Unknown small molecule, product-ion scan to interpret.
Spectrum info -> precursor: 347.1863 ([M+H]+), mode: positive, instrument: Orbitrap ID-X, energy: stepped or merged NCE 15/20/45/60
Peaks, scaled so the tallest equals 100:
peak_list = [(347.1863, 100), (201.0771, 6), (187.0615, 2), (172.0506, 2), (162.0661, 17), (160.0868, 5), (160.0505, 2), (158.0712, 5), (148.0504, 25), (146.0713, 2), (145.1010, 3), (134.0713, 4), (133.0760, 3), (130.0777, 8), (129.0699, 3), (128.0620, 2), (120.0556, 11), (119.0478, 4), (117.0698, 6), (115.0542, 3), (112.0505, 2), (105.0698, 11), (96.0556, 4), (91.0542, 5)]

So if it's [M+H]+, the molecule itself is 347.1863 - 1.0073 = 346.1790 Da.
Got 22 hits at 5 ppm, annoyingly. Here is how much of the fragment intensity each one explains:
C11H20F2N10O +0.2 ppm, 87%
C21H22N4O -1.0 ppm, 100%
C16H22F4N4 +2.8 ppm, 55%
C14H19FN10 +3.5 ppm, 59%
C18H23FN4O2 -4.3 ppm, 100%
Tie-break: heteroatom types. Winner C21H22N4O (-1.0 ppm, RDBE 13); runner-up C18H23FN4O2 needs more element kinds.
Proposed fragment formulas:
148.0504 C7H6N3O+, loss of C14H17N
130.0777 C10H10+, loss of C11H13N4O
120.0556 C6H6N3+, loss of C15H17NO
117.0698 C9H9+, loss of C12H14N4O
105.0698 C8H9+, loss of C13H14N4O
Assign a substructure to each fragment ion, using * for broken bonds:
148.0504 *C(=O)c1cnc2nccn2c1
130.0777 *c1ccccc1C1CC(*)C1
120.0556 *c1cnc2nccn2c1
105.0698 *C(*)c1ccccc1C
The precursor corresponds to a C21H22N4O species with structure Cc1ccccc1C1CC(N(C(=O)c2cnc3nccn3c2)C2CC2)C1.
